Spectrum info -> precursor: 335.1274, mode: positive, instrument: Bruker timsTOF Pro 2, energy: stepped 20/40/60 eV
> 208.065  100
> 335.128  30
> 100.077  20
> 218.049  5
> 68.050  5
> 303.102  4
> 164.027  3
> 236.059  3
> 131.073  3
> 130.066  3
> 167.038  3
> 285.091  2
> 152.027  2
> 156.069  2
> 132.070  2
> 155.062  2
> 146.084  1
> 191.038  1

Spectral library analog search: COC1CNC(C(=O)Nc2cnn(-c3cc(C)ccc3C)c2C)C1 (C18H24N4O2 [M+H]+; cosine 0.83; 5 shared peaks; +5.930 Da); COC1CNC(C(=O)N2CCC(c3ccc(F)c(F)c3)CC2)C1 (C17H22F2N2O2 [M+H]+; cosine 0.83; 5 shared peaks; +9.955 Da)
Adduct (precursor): [M+H]+
Provide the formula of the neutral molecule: C16H19ClN4O2
IHD? 9
Structure, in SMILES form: COC1CNC(C(=O)Nc2cc(C)n(-c3cccc(Cl)c3)n2)C1
